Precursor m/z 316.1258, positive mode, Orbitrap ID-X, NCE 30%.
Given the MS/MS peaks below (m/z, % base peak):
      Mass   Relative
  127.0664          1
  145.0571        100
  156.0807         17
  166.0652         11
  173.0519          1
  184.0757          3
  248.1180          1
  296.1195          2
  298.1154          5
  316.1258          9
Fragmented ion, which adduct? [M+H]+. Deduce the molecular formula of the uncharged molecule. C17H15F2N3O. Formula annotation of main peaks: 166.0652 C12H8N+, 156.0807 C11H10N+, 145.0571 C6H7F2N2+. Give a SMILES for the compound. Cc1cc(C(F)F)nn1CC(=O)Nc1cccc2ccccc12.
